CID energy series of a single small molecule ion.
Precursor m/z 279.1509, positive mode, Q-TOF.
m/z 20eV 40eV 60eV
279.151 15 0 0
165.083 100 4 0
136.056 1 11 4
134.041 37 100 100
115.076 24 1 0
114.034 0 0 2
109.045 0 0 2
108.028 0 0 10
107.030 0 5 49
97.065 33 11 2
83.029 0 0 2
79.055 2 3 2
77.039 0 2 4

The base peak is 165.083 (C9H10FN2+) when the collision energy is low and 134.041 (C8H5FN+) when it is high.
1. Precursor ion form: [M+H]+
2. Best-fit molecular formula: C15H19FN2O2
3. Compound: 2-fluoro-5-({[4-(hydroxymethyl)oxan-4-yl](methyl)amino}methyl)benzonitrile
4. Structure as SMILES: c1(CN(C)C2(CO)CCOCC2)ccc(F)c(C#N)c1
